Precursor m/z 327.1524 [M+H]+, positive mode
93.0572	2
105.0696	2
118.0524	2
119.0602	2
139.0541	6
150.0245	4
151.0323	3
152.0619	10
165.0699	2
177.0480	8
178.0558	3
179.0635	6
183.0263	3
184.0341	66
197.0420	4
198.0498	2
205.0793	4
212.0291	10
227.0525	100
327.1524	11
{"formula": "C19H22N2OS", "precursor_ion": "C19H23N2OS+", "fragments": "227.0525 C14H11OS+, 212.0291 C13H8OS+, 184.0341 C12H8S+, 179.0635 C9H11N2S+, 177.0480 C9H9N2S+", "groups": "amide; tertiary amine; benzene ring; piperazine", "smiles": "Cc1ccc(Sc2ccccc2C(=O)N2CCN(C)CC2)cc1", "instrument": "Orbitrap ID-X, MSn scans merged into one pseudo-MS2", "collision_energy": "merged NCE 20/30/40/45/60"}
